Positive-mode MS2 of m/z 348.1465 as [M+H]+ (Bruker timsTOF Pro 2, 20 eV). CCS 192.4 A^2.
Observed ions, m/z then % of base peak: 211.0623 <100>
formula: C19H17N5O2
smiles: COc1ccc(C)cc1NC(=O)c1ccc(-n2ncc(C#N)c2N)cc1
